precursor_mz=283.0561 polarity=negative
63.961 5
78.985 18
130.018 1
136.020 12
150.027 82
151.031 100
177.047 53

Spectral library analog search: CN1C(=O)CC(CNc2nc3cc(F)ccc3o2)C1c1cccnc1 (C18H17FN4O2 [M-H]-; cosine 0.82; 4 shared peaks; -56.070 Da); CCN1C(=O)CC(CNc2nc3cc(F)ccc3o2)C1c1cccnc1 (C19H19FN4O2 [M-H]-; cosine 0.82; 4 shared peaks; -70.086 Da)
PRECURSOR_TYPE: [M-H]-
Formula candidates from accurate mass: C10H7F3N6O (+0.1 ppm), C12H13FN2O3S (+1.0 ppm), C11H15ClF2O4 (+2.4 ppm), C7H8F4N6O2 (-3.9 ppm), C7H14ClFN6OS (+4.0 ppm); 47 CHNOPSFCl formulas within 10 ppm
Write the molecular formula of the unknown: C12H13FN2O3S
Peak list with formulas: 177.047 C9H6FN2O-, 151.031 C7H4FN2O-, 136.020 C7H3FNO-, 78.985 CH3O2S-, 63.961 O2S-
Name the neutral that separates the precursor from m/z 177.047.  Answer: C3H6O2S
Molecular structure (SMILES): CC1CS(=O)(=O)CC1Nc1nc2ccc(F)cc2o1
MS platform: Bruker timsTOF Pro 2
Energy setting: 40 eV
CCS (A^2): 172.2
